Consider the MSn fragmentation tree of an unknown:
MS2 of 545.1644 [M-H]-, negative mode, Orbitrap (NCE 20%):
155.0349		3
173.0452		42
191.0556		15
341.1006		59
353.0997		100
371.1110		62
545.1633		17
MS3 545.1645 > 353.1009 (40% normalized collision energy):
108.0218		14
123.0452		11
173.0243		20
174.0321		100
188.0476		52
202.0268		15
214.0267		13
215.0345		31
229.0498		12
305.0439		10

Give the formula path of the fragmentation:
C27H29O12- -(C7H12O6)-> C20H17O6-
Formula	C27H30O12
Class	Phenylpropanoids and polyketides / 2-arylbenzofuran flavonoids
Smiles	c1cc(O)c(OC)cc1C1Oc2c(OC)cc(C=CC(=O)OC3CC(O)(C(=O)O)CC(O)C3O)cc2C1CO
